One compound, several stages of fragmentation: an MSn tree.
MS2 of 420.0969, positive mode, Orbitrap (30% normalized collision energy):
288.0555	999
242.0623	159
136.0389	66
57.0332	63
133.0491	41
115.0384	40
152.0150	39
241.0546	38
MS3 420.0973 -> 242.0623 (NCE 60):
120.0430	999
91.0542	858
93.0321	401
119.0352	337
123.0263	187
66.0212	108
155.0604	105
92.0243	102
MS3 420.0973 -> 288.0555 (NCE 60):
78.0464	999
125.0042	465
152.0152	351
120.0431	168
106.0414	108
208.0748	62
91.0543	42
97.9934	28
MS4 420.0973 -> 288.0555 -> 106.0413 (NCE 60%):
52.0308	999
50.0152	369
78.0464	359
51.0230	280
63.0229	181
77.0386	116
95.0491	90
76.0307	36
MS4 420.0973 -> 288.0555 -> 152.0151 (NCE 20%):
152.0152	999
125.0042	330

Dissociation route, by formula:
C17H18N5O6S+ -(C5H8O4)-> C12H10N5O2S+ -(C5H4N5OS)-> C7H6O+
C17H18N5O6S+ -(C5H8O4)-> C12H10N5O2S+ -(C7H6NO2)-> C5H4N4S+
1. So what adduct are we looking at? [M+H]+
2. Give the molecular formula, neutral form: C17H17N5O6S
3. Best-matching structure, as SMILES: O=[N+]([O-])c1ccc(CSc2ncnc3c2ncn3C2OC(CO)C(O)C2O)cc1
